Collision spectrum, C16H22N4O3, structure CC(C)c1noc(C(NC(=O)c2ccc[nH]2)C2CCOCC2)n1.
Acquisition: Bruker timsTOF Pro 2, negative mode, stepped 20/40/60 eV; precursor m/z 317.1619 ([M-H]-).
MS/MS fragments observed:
# strong, over 30%
175.088 [C10H11N2O-] 205.098 [C11H13N2O2-] 317.163 [C16H21N4O3-]
# medium, 5 to 30%
66.036 [C4H4N-] 91.030 [C5H3N2-] 109.041 [C5H5N2O-] 230.093 [C12H12N3O2-] 248.104
# weak, up to 5%
82.066 [C5H8N-] 110.061 [C6H8NO-] 155.082 156.067 157.077 [C10H9N2-] 181.061 200.083 [C11H10N3O-]
CCS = 185.9
